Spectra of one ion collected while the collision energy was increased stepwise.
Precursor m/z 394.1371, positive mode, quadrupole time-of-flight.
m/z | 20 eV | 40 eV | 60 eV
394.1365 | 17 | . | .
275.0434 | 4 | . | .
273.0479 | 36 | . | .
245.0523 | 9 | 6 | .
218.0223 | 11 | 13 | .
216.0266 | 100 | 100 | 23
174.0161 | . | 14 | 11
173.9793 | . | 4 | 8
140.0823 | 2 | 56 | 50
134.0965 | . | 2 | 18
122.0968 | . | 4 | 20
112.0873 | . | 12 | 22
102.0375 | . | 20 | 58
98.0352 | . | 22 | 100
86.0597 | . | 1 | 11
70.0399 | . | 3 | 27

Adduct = [M+H]+
Fragments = 216.0266 C7H10N3OS2+, 174.0161 C5H8N3S2+, 134.0965 C9H12N+, 122.0968 C8H12N+
Formula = C17H23N5O2S2
Smiles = Cc1cccc(NC(=O)CNC(=O)CSc2nnc(NC(C)C)s2)c1C
